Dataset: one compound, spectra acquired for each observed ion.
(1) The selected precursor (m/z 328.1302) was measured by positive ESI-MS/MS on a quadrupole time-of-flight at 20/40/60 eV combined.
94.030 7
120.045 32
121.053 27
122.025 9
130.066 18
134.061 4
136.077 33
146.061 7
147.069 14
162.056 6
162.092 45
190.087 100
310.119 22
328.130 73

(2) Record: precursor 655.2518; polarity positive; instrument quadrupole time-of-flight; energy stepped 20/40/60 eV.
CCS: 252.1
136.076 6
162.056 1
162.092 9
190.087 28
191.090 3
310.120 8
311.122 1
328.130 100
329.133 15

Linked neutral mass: 327.1229 from 328.1302 as [M+H]+, 327.1223 from 655.2518 as [2M+H]+
Question: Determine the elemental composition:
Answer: C17H17N3O4
Question: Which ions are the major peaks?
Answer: from the [2M+H]+ precursor, 328.130 C17H18N3O4+; 310.120 C17H16N3O3+; 190.087 C11H12NO2+; 162.092 C10H12NO+; 136.076 C8H10NO+
Question: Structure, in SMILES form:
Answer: COc1ccccc1N1CCC(NC(=O)c2cc[nH]c(=O)c2)C1=O
